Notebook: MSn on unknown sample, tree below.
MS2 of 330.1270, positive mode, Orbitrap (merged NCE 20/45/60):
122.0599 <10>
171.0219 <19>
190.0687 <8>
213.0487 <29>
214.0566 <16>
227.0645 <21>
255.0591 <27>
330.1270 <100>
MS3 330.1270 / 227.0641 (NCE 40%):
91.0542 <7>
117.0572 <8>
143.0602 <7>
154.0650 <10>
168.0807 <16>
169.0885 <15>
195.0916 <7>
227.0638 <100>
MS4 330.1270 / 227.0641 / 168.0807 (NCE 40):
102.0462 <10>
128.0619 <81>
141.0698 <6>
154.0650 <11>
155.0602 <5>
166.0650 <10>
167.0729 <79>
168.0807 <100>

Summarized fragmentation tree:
C17H20N3O2S+, minus C4H9NO2 gives C13H11N2S+, minus CHNS gives C12H10N+
{"adduct": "[M+H]+", "formula": "C17H19N3O2S", "smiles": "COCCNC(=O)CCc1csc2nc(-c3ccccc3)cn12"}
